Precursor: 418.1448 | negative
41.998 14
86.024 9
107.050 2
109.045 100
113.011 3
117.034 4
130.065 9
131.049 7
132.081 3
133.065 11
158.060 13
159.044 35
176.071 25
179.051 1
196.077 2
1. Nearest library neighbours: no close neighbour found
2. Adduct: [M-H]-
3. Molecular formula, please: C25H22FNO4
4. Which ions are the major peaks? 176.071 C10H10NO2-, 159.044 C10H7O2-, 158.060 C10H8NO-, 133.065 C9H9O-, 130.065 C9H8N-, 109.045 C7H6F-, 86.024 C3H4NO2-, 41.998 CNO-
5. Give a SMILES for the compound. CC(Cc1ccccc1F)(NC(=O)OCC1c2ccccc2-c2ccccc21)C(=O)O
6. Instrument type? Orbitrap ID-X
7. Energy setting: 60% (normalized)
